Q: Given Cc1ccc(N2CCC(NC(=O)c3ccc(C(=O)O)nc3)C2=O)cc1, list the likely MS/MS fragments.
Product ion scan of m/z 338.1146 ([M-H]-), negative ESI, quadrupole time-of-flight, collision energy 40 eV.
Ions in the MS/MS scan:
mz:213.0673 ab:2
mz:187.0878 ab:35
mz:175.0519 ab:3
mz:147.0568 ab:10
mz:144.0462 ab:2
mz:133.0414 ab:3
mz:120.0442 ab:2
mz:106.0661 ab:100
mz:78.0357 ab:10
Collision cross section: 197.0
